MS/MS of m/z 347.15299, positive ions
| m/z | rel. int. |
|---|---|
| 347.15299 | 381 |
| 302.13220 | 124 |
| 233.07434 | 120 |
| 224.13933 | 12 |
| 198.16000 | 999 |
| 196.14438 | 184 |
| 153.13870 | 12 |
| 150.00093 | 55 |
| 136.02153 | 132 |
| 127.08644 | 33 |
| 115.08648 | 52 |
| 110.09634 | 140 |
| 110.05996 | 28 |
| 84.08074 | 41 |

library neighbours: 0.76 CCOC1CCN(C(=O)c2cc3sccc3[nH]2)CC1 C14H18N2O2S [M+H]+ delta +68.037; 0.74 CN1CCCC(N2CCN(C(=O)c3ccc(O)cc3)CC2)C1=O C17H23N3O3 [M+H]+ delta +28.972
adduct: [M+H]+
formula: C17H22N4O2S
fragments: 198.16000 C10H20N3O+; 196.14438 C10H18N3O+; 110.09634 C7H12N+
diagnostic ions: 84.08074 = tetrahydropyridinium (piperidine type)
smiles: NC(=O)C1CCCN1C1CCN(C(=O)c2cc3ccsc3[nH]2)CC1
instrument: Orbitrap ID-X
collision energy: 20% (normalized)
